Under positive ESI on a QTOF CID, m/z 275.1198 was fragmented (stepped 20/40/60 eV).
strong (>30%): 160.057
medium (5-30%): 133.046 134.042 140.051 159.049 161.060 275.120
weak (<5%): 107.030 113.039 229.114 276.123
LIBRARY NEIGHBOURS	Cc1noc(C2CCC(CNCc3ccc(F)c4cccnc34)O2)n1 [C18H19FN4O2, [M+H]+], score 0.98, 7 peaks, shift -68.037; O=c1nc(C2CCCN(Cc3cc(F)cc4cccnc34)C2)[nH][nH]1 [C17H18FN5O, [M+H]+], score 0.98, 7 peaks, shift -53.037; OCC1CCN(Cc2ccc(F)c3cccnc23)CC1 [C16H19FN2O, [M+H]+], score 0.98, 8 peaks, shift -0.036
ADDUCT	[M+H]+
FORMULA	C15H15FN2O2
PRECURSOR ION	C15H16FN2O2+
FRAGMENTS	160.057 C10H7FN+, 159.049 C10H6FN+
GROUPS	carboxylic acid; tertiary amine; benzene ring; pyridine; pyrrolidine; aryl fluoride
SMILES	C(=O)(O)C1CCCN1Cc1ccc(F)c2cccnc12
